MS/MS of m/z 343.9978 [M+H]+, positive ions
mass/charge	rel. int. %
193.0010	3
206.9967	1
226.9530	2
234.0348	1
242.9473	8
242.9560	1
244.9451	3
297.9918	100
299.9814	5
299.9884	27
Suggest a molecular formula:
C11H9ClF3NO4S
Interpreted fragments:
297.9918 C10H8ClF3NO2S+
Output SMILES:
O=C(O)C1CCN1S(=O)(=O)c1cc(C(F)(F)F)ccc1Cl
MS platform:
Bruker timsTOF Pro 2
Energy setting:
20 eV
Collision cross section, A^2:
163.4
